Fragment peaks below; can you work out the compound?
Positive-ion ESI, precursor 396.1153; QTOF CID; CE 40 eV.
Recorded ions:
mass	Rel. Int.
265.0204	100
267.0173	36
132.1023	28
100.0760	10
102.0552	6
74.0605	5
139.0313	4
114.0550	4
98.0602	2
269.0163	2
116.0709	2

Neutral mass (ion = [M+H]+): 396.1153 - 1.0073 = 395.1080 Da.
Formula: C18H22ClN3O3S, +2.5 ppm, RDBE 9 (one of 165 candidates at 10 ppm).
Product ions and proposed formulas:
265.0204 C12H10ClN2OS+, loss of C6H13NO2
139.0313 C8H8Cl+, loss of C10H15N3O3S
132.1023 C6H14NO2+, loss of C12H9ClN2OS
114.0550 C5H8NO2+, loss of C13H15ClN2OS
102.0552 C4H8NO2+, loss of C14H15ClN2OS
100.0760 C5H10NO+, loss of C13H13ClN2O2S; methylene-morpholinium
74.0605 C3H8NO+, loss of C15H15ClN2O2S
For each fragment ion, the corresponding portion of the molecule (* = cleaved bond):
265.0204 *C(=O)Nc1ncc(Cc2ccc(C)c(Cl)c2)s1
139.0313 *Cc1ccc(C)c(Cl)c1
132.1023 *N1CCOC(COC)C1
100.0760 *CC1CN(*)CCO1
ID: O1CCN(C(=O)Nc2ncc(Cc3ccc(C)c(Cl)c3)s2)CC1COC  FORMULA: C18H22ClN3O3S
